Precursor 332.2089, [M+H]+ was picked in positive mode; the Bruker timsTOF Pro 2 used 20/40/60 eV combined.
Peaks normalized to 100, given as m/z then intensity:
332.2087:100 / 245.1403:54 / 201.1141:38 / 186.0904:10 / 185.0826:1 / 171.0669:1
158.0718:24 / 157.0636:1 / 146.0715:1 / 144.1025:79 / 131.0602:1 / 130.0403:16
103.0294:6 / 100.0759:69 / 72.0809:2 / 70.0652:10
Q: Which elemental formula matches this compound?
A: C17H25N5O2
Q: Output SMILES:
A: N#Cc1ccc(N2CCN(CC(O)CN3CCOCC3)CC2)cn1
Q: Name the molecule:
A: 5-{4-[2-hydroxy-3-(morpholin-4-yl)propyl]piperazin-1-yl}pyridine-2-carbonitrile
